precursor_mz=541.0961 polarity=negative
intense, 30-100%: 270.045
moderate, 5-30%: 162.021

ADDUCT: [2M-H]-
FORMULA: C11H13NO5S
FRAGMENTS: 270.045 C11H12NO5S-, 162.021 C8H4NO3-
SMILES: CC(C(=O)Nc1cccc(C(=O)O)c1)S(C)(=O)=O
NAME: 3-(2-methanesulfonylpropanamido)benzoic acid
INSTRUMENT: Bruker timsTOF Pro 2
COLLISION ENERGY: 20 eV
CCS: 235.6
